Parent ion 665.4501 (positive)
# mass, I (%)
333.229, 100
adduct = [2M+H]+
formula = C18H28N4O2
instrument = Bruker timsTOF Pro 2
collision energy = 20 eV
ccs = 261.5
